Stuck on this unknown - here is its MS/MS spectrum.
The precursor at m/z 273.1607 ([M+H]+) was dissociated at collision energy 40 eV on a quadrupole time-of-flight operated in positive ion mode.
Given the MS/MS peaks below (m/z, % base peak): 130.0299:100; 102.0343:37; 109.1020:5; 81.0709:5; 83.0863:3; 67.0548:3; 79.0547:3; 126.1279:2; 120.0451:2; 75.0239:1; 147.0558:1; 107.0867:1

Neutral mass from [M+H]+: 273.1607 - 1.0073 = 272.1534 Da.
Formula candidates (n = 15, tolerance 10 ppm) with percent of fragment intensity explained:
C9H20N8S +1.0 ppm, 16%
C8H22ClFN6O +2.4 ppm, 61%
C16H20N2O2 +3.5 ppm, 100%
C11H21ClN6 +6.6 ppm, 76%
Preferred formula C16H20N2O2 -- +3.5 ppm, RDBE 8, strongest fragment support.
Annotated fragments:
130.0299 C8H4NO+, loss of C8H17NO
109.1020 C8H13+, loss of C8H8N2O2
102.0343 C7H4N+, loss of C9H17NO2
83.0863 C6H11+, loss of C10H10N2O2
81.0709 C6H9+, loss of C10H12N2O2
79.0547 C6H7+, loss of C10H14N2O2
67.0548 C5H7+, loss of C11H14N2O2
Best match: CC(C)C1OCCC1CNC(=O)c1ccc(C#N)cc1 [C16H20N2O2]
Closely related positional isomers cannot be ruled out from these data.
